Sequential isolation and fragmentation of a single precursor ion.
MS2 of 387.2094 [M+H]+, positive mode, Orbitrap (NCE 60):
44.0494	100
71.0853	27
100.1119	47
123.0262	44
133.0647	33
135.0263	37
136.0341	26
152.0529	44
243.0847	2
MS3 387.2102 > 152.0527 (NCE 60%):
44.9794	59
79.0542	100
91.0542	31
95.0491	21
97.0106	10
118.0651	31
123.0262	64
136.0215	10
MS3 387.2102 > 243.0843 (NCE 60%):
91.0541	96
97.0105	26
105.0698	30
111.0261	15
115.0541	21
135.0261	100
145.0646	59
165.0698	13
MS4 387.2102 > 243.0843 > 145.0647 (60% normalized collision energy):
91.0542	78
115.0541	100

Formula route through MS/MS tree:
C22H31N2O2S+ -(C14H21NO2)-> C8H10NS+
C22H31N2O2S+ -(C7H16N2O)-> C15H15OS+ -(C5H6S)-> C10H9O+
formula: C22H30N2O2S
class: Carboxylic acids and derivatives / Amino acids, peptides, and analogues
smiles: CCC(C)CNCC(=O)N1CCc2sccc2C1COc1cccc(C)c1
name: RU-SKI 43
